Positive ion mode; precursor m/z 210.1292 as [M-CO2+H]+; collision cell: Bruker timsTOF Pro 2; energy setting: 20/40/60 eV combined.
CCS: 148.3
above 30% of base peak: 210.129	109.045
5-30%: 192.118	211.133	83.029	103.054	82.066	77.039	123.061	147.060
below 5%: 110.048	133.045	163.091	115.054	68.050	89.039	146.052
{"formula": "C13H16FNO3", "name": "methyl 2-[(4-fluoro-2-methylphenyl)formamido]-2-methylpropanoate", "smiles": "COC(=O)C(C)(C)NC(=O)c1ccc(F)cc1C"}
